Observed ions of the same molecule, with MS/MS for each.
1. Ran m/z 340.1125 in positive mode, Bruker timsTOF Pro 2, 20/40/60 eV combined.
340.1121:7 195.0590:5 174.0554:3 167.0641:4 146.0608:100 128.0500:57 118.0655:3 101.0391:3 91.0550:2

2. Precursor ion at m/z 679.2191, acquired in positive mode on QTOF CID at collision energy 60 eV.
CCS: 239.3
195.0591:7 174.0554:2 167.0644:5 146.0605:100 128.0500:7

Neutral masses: 339.1052 from 340.1125 as [M+H]+, 339.1059 from 679.2191 as [2M+H]+.
formula	C18H17N3O2S
fragments	from the [M+H]+ precursor, 195.0590 C9H11N2OS+, 167.0641 C8H11N2S+, 146.0608 C9H8NO+, 128.0500 C9H6N+, 118.0655 C8H8N+
smiles	CCc1c(C)sc(NC(=O)C2CC(=O)Nc3ccccc32)c1C#N
